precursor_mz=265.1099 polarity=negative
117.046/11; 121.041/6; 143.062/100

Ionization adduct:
[M-H]-
Formula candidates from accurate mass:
C7H16ClFN8 (+0.5 ppm), C15H14N4O (+1.6 ppm), C12H15FN4O2 (-2.7 ppm), C9H16F2N4O3 (-7.0 ppm); 19 CHNOPSFCl formulas within 10 ppm
Determine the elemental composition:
C15H14N4O
What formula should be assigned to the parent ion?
C15H13N4O-
Fragmentation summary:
143.062 C9H7N2-; 121.041 C6H5N2O-; 117.046 C7H5N2-
In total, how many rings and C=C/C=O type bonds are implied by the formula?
11
Tentative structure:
CC(NC(=O)c1ccccn1)c1nc2ccccc2[nH]1
Instrument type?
Bruker timsTOF Pro 2
CE:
40 eV
CCS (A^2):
167.4
